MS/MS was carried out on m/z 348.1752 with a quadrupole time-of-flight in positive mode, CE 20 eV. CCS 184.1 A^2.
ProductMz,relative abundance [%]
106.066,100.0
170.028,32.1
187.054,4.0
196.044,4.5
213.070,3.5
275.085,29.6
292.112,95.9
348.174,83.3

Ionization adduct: [M+H]+. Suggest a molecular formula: C18H25N3O2S. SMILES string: CC(NCc1ccccc1S(=O)(=O)NC(C)(C)C)c1ccncc1.
